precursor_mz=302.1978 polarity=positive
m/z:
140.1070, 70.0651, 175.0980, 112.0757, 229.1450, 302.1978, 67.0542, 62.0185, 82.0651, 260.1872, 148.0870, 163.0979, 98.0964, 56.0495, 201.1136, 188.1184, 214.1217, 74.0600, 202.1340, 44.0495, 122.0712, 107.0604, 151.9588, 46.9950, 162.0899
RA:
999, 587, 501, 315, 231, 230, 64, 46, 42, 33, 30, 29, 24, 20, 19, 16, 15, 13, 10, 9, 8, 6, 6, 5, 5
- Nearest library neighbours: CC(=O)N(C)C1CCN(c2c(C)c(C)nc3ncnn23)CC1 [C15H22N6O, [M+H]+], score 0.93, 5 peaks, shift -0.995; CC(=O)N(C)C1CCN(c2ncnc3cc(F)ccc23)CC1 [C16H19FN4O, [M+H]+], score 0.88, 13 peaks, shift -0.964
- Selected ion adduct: [M+H]+
- Provide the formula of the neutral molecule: C16H23N5O
- Assigned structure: CC(=O)N(C)C1CCN(c2cc(C)nc3cc(C)nn23)CC1
- MS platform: Orbitrap ID-X
- CE: NCE 45
